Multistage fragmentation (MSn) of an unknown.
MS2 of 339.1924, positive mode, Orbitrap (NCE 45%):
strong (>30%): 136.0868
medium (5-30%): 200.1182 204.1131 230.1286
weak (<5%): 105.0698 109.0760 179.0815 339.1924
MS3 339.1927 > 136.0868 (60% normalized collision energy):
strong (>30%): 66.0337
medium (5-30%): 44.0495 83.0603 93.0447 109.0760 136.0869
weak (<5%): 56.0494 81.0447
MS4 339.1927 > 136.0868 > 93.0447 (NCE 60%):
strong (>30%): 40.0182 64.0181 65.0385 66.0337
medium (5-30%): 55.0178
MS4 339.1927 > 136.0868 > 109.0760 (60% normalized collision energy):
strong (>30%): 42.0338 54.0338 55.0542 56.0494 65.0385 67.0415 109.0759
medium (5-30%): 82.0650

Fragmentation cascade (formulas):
C18H23N6O+ -(C11H13N3O)-> C7H10N3+ -(C2H5N)-> C5H5N2+
C18H23N6O+ -(C11H13N3O)-> C7H10N3+ -(CHN)-> C6H9N2+
Q: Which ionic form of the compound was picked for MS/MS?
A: [M+H]+
Q: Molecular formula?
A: C18H22N6O
Q: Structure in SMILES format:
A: Cc1cncnc1N1CCN(C(=O)c2cc3c(nn2)CCCC3)CC1
